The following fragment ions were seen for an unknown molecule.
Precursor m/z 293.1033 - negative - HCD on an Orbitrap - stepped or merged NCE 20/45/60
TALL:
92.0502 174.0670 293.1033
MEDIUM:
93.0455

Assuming [M-H]-, subtracting the adduct gives 293.1033 + 1.0073 = 294.1106 Da for the neutral.
Mass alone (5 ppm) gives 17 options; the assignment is C16H14N4O2, error -3.7 ppm, RDBE 12.
Which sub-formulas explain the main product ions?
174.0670 C9H8N3O-, loss of C7H5NO
92.0502 C6H6N-, loss of C10H7N3O2
Substructures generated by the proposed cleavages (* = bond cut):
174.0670 *c1c(C)[nH]n(-c2ccccn2)c1=O
92.0502 *Nc1ccccc1
Output: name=DMT1 blocker 1; formula=C16H14N4O2; smiles=Cc1[nH]n(-c2ccccn2)c(=O)c1C(=O)Nc1ccccc1
